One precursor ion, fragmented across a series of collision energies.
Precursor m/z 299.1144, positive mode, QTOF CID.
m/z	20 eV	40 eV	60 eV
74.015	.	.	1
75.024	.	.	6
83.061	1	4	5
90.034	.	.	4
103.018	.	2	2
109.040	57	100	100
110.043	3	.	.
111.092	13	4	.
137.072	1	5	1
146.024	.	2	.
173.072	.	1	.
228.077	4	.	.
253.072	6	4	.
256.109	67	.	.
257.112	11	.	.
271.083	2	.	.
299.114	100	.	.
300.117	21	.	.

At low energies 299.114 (C15H15N4O3+) dominates the spectrum; 109.040 (C5H5N2O+) does so at high energies.
Question: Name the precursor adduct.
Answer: [M+H-NH3]+
Question: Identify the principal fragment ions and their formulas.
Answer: 256.109 C14H14N3O2+; 111.092 C6H11N2+; 109.040 C5H5N2O+
Question: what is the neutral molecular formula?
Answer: C15H17N5O3
Question: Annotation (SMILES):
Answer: CCn1nc(C)cc1C(=O)Nc1cccc(C(=O)NC(N)=O)c1
